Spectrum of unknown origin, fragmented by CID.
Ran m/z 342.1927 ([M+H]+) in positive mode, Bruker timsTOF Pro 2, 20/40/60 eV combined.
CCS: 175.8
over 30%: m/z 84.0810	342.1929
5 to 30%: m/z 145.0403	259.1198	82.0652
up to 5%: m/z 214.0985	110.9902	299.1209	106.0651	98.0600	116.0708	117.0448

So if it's [M+H]+, the molecule itself is 342.1927 - 1.0073 = 341.1854 Da.
Mass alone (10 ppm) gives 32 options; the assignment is C18H23N5O2, error +0.7 ppm, RDBE 10.
Annotated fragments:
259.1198 C13H15N4O2+, loss of C5H9N
214.0985 C12H12N3O+, loss of C6H12N2O
145.0403 C8H5N2O+, loss of C10H19N3O
84.0810 C5H10N+, loss of C13H14N4O2
82.0652 C5H8N+, loss of C13H16N4O2
Spectrum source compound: CN1CCCC1C(=O)NCC1CN(C(=O)c2n[nH]c3ccccc23)C1, C18H23N5O2.
